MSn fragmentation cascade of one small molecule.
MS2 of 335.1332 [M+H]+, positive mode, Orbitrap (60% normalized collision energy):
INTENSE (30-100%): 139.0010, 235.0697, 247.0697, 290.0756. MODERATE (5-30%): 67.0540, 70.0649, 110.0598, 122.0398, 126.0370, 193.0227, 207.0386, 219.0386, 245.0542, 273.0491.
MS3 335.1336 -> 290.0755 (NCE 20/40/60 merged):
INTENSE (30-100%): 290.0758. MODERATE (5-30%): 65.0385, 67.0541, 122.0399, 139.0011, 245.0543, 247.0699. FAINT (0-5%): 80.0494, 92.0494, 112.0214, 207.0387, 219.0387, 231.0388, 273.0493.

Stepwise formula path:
C16H20FN4OS+ -(C2H7N)-> C14H13FN3OS+
1. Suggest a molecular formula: C16H19FN4OS
2. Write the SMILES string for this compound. CCNC(=O)N1CCCC(c2nnc(-c3ccccc3F)s2)C1
